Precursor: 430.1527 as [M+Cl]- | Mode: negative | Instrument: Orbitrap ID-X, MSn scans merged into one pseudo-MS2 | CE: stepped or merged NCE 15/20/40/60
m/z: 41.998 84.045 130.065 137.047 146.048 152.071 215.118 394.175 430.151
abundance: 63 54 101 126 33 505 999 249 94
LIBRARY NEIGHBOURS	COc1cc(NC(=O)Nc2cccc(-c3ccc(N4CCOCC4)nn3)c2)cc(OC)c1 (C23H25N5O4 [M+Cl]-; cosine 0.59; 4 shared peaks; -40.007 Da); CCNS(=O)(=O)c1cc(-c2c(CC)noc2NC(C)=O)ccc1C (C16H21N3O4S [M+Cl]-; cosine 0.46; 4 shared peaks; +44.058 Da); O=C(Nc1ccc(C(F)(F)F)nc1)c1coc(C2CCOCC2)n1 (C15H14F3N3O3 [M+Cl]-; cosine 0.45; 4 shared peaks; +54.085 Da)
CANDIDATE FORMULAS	C10H25F4N9OS (-1.5 ppm), C12H23F2N9O4 (-2.0 ppm), C22H25N3O4 (-3.1 ppm); 43 CHNOPSFCl formulas within 5 ppm
FORMULA	C22H25N3O4
FRAGMENTS	394.175 C22H24N3O4-; 215.118 C13H15N2O-; 152.071 C8H10NO2-
SMILES	COc1cc(NC(=O)Nc2ccc3c(c2)CCCN3C(=O)C2CC2)cc(OC)c1
